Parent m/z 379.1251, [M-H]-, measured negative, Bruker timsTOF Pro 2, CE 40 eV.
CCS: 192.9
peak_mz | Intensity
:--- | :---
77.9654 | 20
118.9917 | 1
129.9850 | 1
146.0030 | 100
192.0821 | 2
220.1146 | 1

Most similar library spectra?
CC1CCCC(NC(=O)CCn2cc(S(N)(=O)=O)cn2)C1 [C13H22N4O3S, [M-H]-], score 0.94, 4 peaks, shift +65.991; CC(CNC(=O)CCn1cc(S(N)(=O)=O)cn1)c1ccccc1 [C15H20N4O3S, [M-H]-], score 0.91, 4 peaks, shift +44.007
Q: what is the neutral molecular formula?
C17H21FN4O3S
Identify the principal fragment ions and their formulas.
146.0030 C3H4N3O2S-; 77.9654 NO2S-
Connectivity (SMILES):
NS(=O)(=O)c1cnn(CCC(=O)NC(c2ccc(F)cc2)C2CCC2)c1
